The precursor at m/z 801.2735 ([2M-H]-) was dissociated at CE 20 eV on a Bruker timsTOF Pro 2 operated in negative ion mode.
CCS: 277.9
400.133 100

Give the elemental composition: C20H23N3O4S
Which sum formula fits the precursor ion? C40H45N6O8S2-
Sum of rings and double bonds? 11
